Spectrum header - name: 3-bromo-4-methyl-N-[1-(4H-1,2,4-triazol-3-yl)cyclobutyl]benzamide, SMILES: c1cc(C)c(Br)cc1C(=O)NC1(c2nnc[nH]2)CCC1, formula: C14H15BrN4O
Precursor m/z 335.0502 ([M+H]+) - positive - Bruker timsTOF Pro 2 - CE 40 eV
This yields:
[78.035]=9
[82.041]=2
[90.047]=5
[95.061]=12
[107.048]=10
[120.056]=3
[122.072]=84
[168.965]=41
[170.980]=3
[196.960]=100
[213.987]=3
